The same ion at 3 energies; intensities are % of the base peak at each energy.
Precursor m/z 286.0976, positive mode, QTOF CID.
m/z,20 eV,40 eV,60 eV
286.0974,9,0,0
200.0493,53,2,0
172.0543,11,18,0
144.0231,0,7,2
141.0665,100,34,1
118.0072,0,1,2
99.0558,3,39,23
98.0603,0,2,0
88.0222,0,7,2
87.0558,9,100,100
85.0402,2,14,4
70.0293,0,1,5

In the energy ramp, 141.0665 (C6H9N2O2+) starts as the base peak and 87.0558 (C3H7N2O+) ends as it.
Question: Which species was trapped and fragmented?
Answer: [M+H]+
Question: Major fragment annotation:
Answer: 200.0493 C7H10N3O2S+; 172.0543 C6H10N3OS+; 141.0665 C6H9N2O2+; 99.0558 C4H7N2O+; 87.0558 C3H7N2O+; 85.0402 C3H5N2O+
Question: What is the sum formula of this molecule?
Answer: C10H15N5O3S
Question: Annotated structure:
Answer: CCn1c(SC(C)C(=O)N2CCNC2=O)n[nH]c1=O
